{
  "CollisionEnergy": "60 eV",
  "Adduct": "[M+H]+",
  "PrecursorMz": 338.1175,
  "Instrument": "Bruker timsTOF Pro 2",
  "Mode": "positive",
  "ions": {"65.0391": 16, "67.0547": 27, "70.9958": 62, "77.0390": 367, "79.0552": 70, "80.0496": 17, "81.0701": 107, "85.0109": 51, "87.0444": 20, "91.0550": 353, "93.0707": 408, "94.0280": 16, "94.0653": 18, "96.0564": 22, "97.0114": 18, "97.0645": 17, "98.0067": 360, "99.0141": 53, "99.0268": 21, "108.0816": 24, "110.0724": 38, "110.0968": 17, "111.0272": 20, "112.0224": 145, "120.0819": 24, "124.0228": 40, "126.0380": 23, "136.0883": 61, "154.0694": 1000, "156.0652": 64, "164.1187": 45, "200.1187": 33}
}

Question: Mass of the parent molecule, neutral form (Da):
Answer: 337.1096
Question: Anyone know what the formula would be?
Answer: C15H19N3O4S
Question: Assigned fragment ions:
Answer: 154.0694 C8H12NS+, 124.0228 C6H6NS+, 112.0224 C5H6NS+, 99.0141 C4H5NS+, 98.0067 C4H4NS+
Question: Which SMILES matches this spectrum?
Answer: COC(=O)CCc1nc(Cn2c3c(sc2=O)CCCCC3)no1
